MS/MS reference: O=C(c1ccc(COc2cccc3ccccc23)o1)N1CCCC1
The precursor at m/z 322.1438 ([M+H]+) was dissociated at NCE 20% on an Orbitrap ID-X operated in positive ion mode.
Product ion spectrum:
M/Z:
81.033,150.091,178.086,179.094
I(rel):
7,5,100,12
ion:
C5H5O+,C9H12NO+,C10H12NO2+,C10H13NO2+
